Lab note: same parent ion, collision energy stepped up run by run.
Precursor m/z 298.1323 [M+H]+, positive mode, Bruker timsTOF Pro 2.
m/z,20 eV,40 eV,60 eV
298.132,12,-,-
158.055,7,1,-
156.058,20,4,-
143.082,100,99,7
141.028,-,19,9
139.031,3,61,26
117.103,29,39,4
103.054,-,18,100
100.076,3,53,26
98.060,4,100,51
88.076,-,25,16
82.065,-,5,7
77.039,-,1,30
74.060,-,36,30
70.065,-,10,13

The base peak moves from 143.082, C6H11N2O2+, at the lowest energy to 103.054, C8H7+, at the highest.
FORMULA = C14H20ClN3O2
SMILES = O=C(NCCc1cccc(Cl)c1)NCC1CNCCO1
NAME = 3-[2-(3-chlorophenyl)ethyl]-1-[(morpholin-2-yl)methyl]urea
